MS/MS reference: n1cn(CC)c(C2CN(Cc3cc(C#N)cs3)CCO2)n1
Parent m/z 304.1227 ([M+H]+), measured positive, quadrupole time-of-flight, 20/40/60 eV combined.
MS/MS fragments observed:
peak(122.0067, 100)
peak(304.1228, 62)
peak(124.0878, 6)
peak(94.9956, 5)
peak(78.0343, 4)
peak(193.0435, 4)
peak(219.0709, 3)
peak(195.1249, 2)
Ion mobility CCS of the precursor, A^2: 171.6
